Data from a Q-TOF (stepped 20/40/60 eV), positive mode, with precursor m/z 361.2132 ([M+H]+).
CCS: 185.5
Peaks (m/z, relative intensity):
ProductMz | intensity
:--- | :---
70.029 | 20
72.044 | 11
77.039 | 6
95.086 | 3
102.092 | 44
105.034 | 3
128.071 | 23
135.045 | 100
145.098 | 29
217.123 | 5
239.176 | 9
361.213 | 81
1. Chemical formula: C20H28N2O4
2. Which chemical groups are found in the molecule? urea; benzene ring; morpholine
3. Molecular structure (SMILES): CC1COCCN1C(=O)NCC1(c2ccc3c(c2)OCO3)CCCCC1
4. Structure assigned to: N-{[1-(1,3-dioxaindan-5-yl)cyclohexyl]methyl}-3-methylmorpholine-4-carboxamide
